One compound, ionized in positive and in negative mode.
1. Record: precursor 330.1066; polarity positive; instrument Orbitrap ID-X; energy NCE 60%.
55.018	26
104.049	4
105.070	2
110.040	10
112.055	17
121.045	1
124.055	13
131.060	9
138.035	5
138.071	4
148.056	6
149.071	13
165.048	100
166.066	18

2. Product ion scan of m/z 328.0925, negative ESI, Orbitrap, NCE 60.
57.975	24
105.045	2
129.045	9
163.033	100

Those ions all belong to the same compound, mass 329.0993 from 330.1066 as [M+H]+; 329.0998 from 328.0925 as [M-H]-.
Give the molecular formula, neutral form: C17H16FN3OS. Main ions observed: from the [M+H]+ precursor, 166.066 C9H9FNO+; 165.048 C8H9N2S+; 124.055 C7H7FN+; 112.055 C6H7FN+; 55.018 C3H3O+. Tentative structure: Cc1cc(C)c(C#N)c(SCCC(=O)Nc2ccc(F)cc2)n1.
